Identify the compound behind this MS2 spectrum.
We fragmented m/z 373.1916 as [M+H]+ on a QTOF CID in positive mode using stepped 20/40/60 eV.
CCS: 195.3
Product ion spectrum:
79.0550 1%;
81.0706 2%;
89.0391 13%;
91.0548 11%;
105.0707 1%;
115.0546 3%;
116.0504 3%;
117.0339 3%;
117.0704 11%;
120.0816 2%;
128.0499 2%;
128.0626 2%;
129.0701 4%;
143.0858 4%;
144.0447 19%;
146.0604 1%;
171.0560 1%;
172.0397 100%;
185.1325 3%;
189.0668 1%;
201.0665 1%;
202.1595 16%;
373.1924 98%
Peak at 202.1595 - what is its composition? C14H20N+. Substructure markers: 91.0548 = benzyl/tropylium. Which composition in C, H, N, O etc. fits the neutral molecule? C24H24N2O2. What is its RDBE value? 14. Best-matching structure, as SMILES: O=C(c1c[nH]c(=O)c2ccccc12)N1CC(c2ccccc2)C2CCCCC21. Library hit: 4-(3-phenyl-octahydro-1H-indole-1-carbonyl)-1,2-dihydroisoquinolin-1-one.
